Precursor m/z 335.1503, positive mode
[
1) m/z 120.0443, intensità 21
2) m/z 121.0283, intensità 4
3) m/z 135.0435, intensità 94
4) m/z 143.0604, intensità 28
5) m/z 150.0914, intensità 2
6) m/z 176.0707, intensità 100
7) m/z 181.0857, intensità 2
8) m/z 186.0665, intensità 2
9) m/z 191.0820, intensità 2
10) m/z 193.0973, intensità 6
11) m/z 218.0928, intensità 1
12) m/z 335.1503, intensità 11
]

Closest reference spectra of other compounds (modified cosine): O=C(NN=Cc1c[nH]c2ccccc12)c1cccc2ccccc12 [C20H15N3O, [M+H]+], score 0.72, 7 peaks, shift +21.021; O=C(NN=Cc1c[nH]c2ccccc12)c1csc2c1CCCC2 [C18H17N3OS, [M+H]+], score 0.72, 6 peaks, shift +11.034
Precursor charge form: [M+H]+
What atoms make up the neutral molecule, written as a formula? C19H18N4O2
Functional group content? amide; benzene ring; indole
Q: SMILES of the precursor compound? C(=O)(NN=Cc1c[nH]c2ccccc12)c1ccc(NC(=O)CC)cc1
Instrument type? Orbitrap ID-X
Energy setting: 30% (normalized)
